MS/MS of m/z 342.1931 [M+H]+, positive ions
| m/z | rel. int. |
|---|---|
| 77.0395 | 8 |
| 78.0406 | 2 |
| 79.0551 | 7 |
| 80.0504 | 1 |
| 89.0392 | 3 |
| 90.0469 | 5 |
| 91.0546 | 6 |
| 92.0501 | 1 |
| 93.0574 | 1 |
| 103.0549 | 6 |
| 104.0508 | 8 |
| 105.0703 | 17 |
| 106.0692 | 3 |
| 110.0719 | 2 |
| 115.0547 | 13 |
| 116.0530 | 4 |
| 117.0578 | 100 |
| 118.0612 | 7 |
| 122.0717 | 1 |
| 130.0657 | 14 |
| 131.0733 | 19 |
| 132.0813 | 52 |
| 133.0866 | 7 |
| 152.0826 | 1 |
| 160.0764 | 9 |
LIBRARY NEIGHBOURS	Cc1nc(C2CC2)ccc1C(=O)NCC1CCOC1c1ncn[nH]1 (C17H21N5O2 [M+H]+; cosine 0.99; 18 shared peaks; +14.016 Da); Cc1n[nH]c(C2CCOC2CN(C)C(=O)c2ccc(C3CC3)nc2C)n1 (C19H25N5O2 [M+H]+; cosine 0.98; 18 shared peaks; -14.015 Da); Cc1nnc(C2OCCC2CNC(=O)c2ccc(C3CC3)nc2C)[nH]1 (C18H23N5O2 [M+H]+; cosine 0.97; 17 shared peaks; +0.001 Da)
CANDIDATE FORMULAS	C15H24FN5O3 (-1.4 ppm), C18H23N5O2 (+1.9 ppm), C17H28ClN3O2 (-3.5 ppm); 33 CHNOPSFCl formulas within 10 ppm
FORMULA	C18H23N5O2
FRAGMENTS	132.0813 C9H10N+; 131.0733 C9H9N+; 130.0657 C9H8N+; 117.0578 C8H7N+; 115.0547 C9H7+
SMILES	c1cc(C2CC2)nc(C)c1C(=O)N(C)CC1OCCC1c1ncn[nH]1
INSTRUMENT	Bruker timsTOF Pro 2
COLLISION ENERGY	60 eV
CCS	181.5
